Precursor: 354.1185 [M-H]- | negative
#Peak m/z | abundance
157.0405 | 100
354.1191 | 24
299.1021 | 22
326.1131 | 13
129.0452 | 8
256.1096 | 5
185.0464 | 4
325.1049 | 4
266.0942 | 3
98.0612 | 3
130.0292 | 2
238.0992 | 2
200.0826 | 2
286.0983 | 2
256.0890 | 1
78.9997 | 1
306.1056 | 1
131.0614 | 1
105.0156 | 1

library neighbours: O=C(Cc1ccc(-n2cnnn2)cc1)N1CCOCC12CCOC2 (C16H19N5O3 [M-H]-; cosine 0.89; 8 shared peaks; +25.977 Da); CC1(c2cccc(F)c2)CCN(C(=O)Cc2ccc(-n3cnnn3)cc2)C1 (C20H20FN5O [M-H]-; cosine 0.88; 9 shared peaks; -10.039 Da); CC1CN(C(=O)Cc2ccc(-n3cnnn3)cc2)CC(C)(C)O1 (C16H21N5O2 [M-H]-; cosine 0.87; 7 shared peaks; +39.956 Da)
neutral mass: 355.1256
formula: C15H16F3N5O2
fragments: 185.0464 C9H5N4O-
groups: amide; benzene ring; morpholine; trifluoromethyl
smiles: CC1C(C(F)(F)F)OCCN1C(=O)Cc1ccc(-n2cnnn2)cc1
name: rac-1-[(2R,3R)-3-methyl-2-(trifluoromethyl)morpholin-4-yl]-2-[4-(1H-1,2,3,4-tetrazol-1-yl)phenyl]ethan-1-one
instrument: Bruker timsTOF Pro 2
collision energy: 20 eV
ccs: 182.2
